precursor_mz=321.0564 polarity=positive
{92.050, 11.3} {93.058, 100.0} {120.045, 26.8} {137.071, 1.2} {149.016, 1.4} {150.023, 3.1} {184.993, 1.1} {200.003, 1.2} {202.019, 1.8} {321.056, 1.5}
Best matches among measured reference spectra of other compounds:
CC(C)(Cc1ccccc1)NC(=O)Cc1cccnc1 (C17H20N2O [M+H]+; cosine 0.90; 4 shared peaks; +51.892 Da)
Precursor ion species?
[M+H]+
What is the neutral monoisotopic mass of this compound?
320.0483
Neutral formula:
C16H14Cl2N2O
Key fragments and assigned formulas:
150.023 C9H7Cl+; 120.045 C7H6NO+; 93.058 C6H7N+; 92.050 C6H6N+
How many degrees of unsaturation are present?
10
Proposed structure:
n1cccc(CC(=O)NC2(c3ccc(Cl)c(Cl)c3)CC2)c1
Instrument:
Bruker timsTOF Pro 2
Energy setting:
40 eV
Collision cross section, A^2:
172.0
